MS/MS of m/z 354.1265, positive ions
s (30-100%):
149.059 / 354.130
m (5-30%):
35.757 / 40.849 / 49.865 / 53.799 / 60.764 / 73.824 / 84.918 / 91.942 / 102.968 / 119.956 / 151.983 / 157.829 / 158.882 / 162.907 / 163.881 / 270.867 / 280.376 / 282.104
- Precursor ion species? [M+H]+
- Formula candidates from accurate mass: C9H23ClF2N5O3P (-0.8 ppm), C16H17F2N3O4 (+1.4 ppm), C14H25FNO4PS (-9.5 ppm); 82 CHNOPSFCl formulas within 10 ppm
- Molecular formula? C16H17F2N3O4
- Report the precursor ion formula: C16H18F2N3O4+
- Give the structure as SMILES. NC(=O)C1(O)CCN(C(=O)C2CC(=O)N(c3ccc(F)cc3F)C2)C1
- Instrument: Bruker timsTOF Pro 2
- Which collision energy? stepped 20/40/60 eV
- CCS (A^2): 199.2
